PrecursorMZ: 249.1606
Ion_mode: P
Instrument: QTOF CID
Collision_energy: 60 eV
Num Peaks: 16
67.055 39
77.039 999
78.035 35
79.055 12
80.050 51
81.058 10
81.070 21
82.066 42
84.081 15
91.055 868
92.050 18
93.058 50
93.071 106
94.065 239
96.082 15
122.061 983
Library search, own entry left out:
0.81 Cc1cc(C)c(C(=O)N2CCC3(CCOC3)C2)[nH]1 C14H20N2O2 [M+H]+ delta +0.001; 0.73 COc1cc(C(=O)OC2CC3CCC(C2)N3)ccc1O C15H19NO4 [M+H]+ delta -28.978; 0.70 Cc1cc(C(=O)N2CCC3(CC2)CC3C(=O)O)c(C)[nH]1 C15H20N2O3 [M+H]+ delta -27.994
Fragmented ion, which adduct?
[M+H]+
Top-ranked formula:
C14H20N2O2
Precursor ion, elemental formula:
C14H21N2O2+
Fragmentation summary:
122.061 C7H8NO+, 94.065 C6H8N+, 93.071 C7H9+, 93.058 C6H7N+, 91.055 C7H7+, 82.066 C5H8N+, 80.050 C5H6N+, 77.039 C6H5+
Compute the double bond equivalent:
6
SMILES:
Cc1ccc(C(=O)N2C3CCC2CC(O)C3)n1C
